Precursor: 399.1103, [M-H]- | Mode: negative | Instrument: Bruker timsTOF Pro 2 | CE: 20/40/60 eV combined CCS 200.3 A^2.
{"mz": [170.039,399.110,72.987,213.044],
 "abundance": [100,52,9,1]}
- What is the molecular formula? C17H19F3N4O2S
- What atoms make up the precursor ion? C17H18F3N4O2S-
- Assign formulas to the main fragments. 170.039 C6H8N3OS-
- What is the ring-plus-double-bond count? 9
- Connectivity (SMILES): CC(CNC(=O)Nc1nnc(C2CCCO2)s1)c1ccc(C(F)(F)F)cc1
- Known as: 3-[5-(oxolan-2-yl)-1,3,4-thiadiazol-2-yl]-1-{2-[4-(trifluoromethyl)phenyl]propyl}urea
